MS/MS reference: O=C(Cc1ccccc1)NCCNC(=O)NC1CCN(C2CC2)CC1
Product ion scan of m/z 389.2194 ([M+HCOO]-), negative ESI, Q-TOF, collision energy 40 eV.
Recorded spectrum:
strong:
91.057 [C7H7-]; 177.103 [C10H13N2O-]
medium:
177.099
